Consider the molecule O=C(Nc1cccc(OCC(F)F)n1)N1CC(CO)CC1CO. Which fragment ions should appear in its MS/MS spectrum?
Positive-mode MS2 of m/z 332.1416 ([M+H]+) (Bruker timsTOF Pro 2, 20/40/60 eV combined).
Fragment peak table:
79.0550 / 24; 91.0297 / 66; 93.0448 / 36; 94.0293 / 44; 96.0813 / 80
108.0460 / 23; 110.0476 / 69; 114.0922 / 103; 119.0248 / 110; 132.1028 / 649
136.0274 / 40; 137.0354 / 65; 140.0716 / 25; 158.0422 / 62; 158.0821 / 128
175.0686 / 396; 181.0415 / 86; 201.0477 / 1000; 332.1419 / 639
Ion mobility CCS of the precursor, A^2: 175.6
